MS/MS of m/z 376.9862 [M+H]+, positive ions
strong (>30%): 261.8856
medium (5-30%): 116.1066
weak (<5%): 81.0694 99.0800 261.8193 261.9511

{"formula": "C13H18Br2N2O", "groups": "alcohol, secondary amine, aniline nitrogen, benzene ring, aryl bromide", "smiles": "Nc1c(Br)cc(Br)cc1CNC1CCC(O)CC1", "name": "trans-4-[(2-amino-3,5-dibromophenyl)methylamino]cyclohexan-1-ol", "instrument": "Orbitrap ID-X", "collision_energy": "NCE 30%"}
